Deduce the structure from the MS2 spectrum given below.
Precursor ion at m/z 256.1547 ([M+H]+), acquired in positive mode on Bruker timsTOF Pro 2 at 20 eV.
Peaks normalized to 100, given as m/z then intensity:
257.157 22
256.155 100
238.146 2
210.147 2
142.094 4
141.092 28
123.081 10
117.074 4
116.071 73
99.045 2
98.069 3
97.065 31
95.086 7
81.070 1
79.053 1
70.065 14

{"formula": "C13H21NO4", "smiles": "O=C(O)C1CCCN1C(=O)CCC1CCCOC1", "name": "(2R)-1-[3-(oxan-3-yl)propanoyl]pyrrolidine-2-carboxylic acid"}
